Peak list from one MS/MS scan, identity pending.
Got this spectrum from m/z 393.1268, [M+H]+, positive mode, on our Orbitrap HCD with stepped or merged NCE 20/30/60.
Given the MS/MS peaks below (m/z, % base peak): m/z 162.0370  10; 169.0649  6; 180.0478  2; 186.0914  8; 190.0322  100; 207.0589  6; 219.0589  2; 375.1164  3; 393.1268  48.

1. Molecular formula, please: C22H20N2O3S
2. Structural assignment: CCc1nc2ccc(C(=O)N3CCC4(CC3)OC(=O)c3ccccc34)cc2s1
